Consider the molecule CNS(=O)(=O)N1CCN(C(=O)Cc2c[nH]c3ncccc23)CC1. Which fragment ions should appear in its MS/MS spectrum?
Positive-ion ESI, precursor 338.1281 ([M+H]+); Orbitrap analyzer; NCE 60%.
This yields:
87.0914 <154> C4H11N2+
131.0602 <999> C8H7N2+
132.0681 <67> C8H8N2+
159.0553 <115> C9H7N2O+
